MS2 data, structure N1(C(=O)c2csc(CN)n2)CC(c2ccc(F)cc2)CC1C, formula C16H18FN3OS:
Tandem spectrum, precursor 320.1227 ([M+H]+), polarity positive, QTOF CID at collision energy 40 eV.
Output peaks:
mz,intensity,formula
98.0069,19,
109.0458,25,C7H6F+
111.9861,100,C4H2NOS+
112.0226,9,
126.0019,36,C5H4NOS+
135.0611,20,C9H8F+
141.0127,96,
162.0723,16,C10H9FN+
177.0956,11,C11H12FN+
178.1033,34,C11H13FN+
201.0953,9,
202.1030,13,
234.0751,15,
241.1140,9,
242.1215,20,
275.1030,36,C15H16FN2S+
